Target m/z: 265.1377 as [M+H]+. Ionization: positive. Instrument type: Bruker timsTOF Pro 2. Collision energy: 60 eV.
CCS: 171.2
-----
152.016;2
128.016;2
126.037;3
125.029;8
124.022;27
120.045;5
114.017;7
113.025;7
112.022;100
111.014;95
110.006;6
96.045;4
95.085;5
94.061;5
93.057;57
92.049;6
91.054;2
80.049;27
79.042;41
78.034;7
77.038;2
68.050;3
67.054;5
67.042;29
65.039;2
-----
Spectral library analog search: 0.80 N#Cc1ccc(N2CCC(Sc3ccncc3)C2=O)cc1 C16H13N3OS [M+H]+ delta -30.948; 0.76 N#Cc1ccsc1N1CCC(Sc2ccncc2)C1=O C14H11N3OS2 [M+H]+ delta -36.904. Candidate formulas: C14H20N2OS (+3.0 ppm), C12H22FO3P (+5.2 ppm), C15H21O2P (+9.5 ppm); 17 CHNOPSFCl formulas within 10 ppm. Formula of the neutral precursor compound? C14H20N2OS. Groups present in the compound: amide, thioether, pyridine. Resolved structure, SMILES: O=C(CSc1ccncc1)NC1CCCCCC1.
